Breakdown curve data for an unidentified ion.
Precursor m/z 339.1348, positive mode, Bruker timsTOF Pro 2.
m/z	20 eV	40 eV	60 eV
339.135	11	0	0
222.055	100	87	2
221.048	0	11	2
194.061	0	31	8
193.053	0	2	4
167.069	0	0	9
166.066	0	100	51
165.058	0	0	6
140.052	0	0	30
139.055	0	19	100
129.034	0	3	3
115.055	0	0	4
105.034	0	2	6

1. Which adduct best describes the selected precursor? [M+H]+
2. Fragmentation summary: 222.055 C14H8NO2+, 221.048 C14H7NO2+, 194.061 C13H8NO+, 166.066 C12H8N+
3. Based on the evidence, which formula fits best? C19H18N2O4
4. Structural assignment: O=C(NCC1COCCO1)c1ccc2noc(-c3ccccc3)c2c1
5. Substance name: N-[(1,4-dioxan-2-yl)methyl]-3-phenyl-2,1-benzoxazole-5-carboxamide
